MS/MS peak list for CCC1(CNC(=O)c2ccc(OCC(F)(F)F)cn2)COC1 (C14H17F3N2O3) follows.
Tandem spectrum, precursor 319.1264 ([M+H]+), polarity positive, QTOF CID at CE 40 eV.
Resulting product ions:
(176.0329 100) (194.0434 16) (203.0433 4) (204.0278 50) (222.0383 6) (233.0540 4)
